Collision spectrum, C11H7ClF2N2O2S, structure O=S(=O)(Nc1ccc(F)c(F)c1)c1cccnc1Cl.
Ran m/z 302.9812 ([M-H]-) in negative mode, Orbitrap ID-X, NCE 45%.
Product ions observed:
Mass          norm. int.    ion
127.0231      43.5          C6H3F2N-
128.0309      61.4          C6H4F2N-
190.9850      7.4
199.0046      6.8
203.0416      100.0
239.0180      17.0
267.0031      18.2          C11H5F2N2O2S-
302.9804      17.7          C11H6ClF2N2O2S-
